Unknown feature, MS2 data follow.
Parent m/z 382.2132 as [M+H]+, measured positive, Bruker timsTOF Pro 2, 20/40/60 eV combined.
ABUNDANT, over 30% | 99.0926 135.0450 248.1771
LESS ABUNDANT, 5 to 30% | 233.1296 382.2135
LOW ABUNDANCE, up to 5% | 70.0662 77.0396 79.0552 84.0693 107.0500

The [M+H]+ assignment implies a neutral mass of 382.2132 - 1.0073 = 381.2059 Da.
Exam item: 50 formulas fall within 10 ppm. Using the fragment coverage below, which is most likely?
C15H27N9OS 0.0 ppm, 100%
C19H28FN3O4 -1.2 ppm, 100%
C22H27N3O3 +1.8 ppm, 100%
C12H25F2N9O3 +2.8 ppm, 100%
C17H28ClN7O +4.0 ppm, 100%
Candidate C22H27N3O3 preferred (+1.8 ppm, RDBE 11); candidates such as C15H27N9OS achieve the same coverage only with more heteroatom kinds.
Peak-by-peak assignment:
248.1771 C14H22N3O+, loss of C8H6O2
233.1296 C13H17N2O2+, loss of C9H11NO
135.0450 C8H7O2+, loss of C14H21N3O
107.0500 C7H7O+, loss of C15H21N3O2
99.0926 C5H11N2+, loss of C17H17NO3
77.0396 C6H5+, loss of C16H23N3O3; phenyl
We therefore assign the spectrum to Cc1ccc(C(=O)N2CCN(CC(=O)Nc3cccc(C)c3C)CC2)c(O)c1, a compound of formula C22H27N3O3.
